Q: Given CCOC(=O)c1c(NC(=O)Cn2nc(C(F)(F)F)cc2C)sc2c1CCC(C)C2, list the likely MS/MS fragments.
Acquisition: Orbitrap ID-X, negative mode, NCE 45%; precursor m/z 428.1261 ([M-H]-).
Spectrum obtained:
m=68.9952 i=9 [CF3-]
m=119.0244 i=15 [C6H3N2O-]
m=143.0418 i=54 [C6H5F2N2-]
m=148.0760 i=7
m=149.0324 i=40 [C5H4F3N2-]
m=163.0480 i=20 [C6H6F3N2-]
m=176.0531 i=6
m=189.0272 i=42
m=192.0479 i=100
m=338.0939 i=11 [C16H15F3N3S-]
m=382.0834 i=21 [C17H15F3N3O2S-]
m=428.1250 i=17 [C19H21F3N3O3S-]
